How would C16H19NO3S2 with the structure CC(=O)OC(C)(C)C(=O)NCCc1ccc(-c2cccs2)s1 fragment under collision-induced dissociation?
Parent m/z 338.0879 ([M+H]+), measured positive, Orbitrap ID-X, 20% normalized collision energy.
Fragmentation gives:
strong (>30%): 250.072 [C13H16NS2+] 278.067 [C14H16NOS2+]
medium (5-30%): 193.014 [C10H9S2+] 207.029 208.025 [C10H10NS2+] 221.045 233.045 296.077 [C14H18NO2S2+]
